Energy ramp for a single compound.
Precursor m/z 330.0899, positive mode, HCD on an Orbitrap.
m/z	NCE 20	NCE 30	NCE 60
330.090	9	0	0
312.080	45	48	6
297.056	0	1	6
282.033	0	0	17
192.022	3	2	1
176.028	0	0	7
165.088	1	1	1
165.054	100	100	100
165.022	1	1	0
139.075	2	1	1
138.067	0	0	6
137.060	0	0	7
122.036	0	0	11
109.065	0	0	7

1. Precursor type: [M+H]+
2. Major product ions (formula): 312.080 C16H14N3O2S+, 282.033 C14H8N3O2S+, 165.054 C9H9O3+, 122.036 C7H6O2+
3. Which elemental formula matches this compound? C16H15N3O3S
4. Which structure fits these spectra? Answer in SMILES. COc1ccc(C(=O)Nc2c(C)ccc3nsnc23)c(OC)c1
